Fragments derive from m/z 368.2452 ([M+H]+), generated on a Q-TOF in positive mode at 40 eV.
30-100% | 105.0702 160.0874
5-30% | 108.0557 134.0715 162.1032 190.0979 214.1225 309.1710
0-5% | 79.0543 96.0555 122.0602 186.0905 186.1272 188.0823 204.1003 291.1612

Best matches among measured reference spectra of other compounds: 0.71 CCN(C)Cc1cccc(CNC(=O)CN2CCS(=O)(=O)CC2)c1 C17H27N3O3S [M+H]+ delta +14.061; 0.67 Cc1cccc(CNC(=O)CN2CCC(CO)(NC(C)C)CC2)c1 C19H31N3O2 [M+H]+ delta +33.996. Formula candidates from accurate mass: C21H29N5O (+1.9 ppm), C20H33NO5 (+5.6 ppm), C14H34N5O4P (+8.4 ppm), C21H34FNOS (+9.3 ppm), C13H30FN7O4 (+9.8 ppm); 23 CHNOPSFCl formulas within 10 ppm. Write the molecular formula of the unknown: C21H29N5O. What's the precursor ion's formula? C21H30N5O+. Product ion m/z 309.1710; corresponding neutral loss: C3H9N. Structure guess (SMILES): c1(N2CCC(C(=O)NCc3cccc(CN(C)CC)c3)CC2)ncccn1.
